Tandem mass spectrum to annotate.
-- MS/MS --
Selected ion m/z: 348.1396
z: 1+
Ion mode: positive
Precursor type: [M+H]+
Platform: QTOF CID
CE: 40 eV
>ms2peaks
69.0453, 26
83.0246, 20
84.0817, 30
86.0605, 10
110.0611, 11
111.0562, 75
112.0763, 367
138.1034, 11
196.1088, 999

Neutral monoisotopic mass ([M+H]+): 348.1396 - 1.0073 = 347.1323 Da
Of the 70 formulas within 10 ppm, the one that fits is C12H16F3N7O2 (+1.6 ppm, RDBE 7).
Sub-formulas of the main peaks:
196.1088 C9H14N3O2+, loss of C3H3F3N4
112.0763 C6H10NO+, loss of C6H7F3N6O
Substructure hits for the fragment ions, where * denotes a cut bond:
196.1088 *CN1CC(C)OC(c2nc(C)no2)C1
112.0763 *CN1CC(*)OC(C)C1
Taken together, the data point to Cc1noc(C2CN(Cc3nnnn3CC(F)(F)F)CC(C)O2)n1 (C12H16F3N7O2).
